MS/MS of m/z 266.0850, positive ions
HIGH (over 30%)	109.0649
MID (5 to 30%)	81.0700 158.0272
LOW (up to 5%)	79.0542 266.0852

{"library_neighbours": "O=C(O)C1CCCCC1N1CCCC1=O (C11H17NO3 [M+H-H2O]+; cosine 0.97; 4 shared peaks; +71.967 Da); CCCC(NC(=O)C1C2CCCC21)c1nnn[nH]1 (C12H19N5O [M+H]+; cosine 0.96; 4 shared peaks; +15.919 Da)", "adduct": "[M+H]+", "candidate_formulas": "C13H15NO3S (+1.7 ppm), C13H13ClFN3 (-1.8 ppm), C11H12FN5S (-7.6 ppm), C5H11F4N5O3 (-7.8 ppm); 20 CHNOPSFCl formulas within 10 ppm", "formula": "C13H15NO3S", "fragments": "158.0272 C6H8NO2S+; 109.0649 C7H9O+; 81.0700 C6H9+", "smiles": "COC(=O)c1csc(NC(=O)C2C3CCCC32)c1", "instrument": "Bruker timsTOF Pro 2", "collision_energy": "20 eV", "ccs": "166.6"}
